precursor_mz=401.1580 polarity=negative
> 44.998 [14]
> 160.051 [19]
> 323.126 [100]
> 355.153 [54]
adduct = [M+HCOO]-
formula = C17H20N6O3
precursor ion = C18H21N6O5-
fragments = 355.153 C17H19N6O3-; 323.126 C16H15N6O2-; 160.051 C8H6N3O-
neutral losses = CH2O2 (formic acid from the adduct) to 355.153
smiles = C1C(OC)CN(C(=O)c2ccc3nccn3c2)C1c1n[nH]c(=O)n1CC
instrument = Orbitrap ID-X
collision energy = NCE 15%
